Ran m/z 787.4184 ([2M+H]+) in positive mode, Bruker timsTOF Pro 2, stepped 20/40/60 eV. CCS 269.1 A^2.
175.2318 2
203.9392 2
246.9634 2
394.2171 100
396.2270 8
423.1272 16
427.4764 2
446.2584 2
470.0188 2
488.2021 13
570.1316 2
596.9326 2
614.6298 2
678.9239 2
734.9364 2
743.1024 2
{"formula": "C23H27N3O3", "groups": "amide; methoxy; benzene ring; pyrrolidine; imidazole", "smiles": "COc1cc(-c2nc3ccccc3n2CCC)ccc1OCC(=O)N1CCCC1"}
